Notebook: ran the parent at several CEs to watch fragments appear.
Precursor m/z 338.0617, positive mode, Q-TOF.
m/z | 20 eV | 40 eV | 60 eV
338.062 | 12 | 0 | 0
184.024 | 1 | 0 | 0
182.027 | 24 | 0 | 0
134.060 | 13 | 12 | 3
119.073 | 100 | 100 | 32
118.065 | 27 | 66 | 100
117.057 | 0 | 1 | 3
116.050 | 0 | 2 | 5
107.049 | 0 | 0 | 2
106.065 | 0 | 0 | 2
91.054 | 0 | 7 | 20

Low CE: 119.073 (C8H9N+) most intense. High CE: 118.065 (C8H8N+) most intense.
adduct: [M+H]+
fragments: 182.027 C8H8NO2S+, 119.073 C8H9N+, 118.065 C8H8N+, 91.054 C7H7+
formula: C16H16ClNO3S
smiles: COc1cc(C)c(Cl)cc1S(=O)(=O)N1CCc2ccccc21
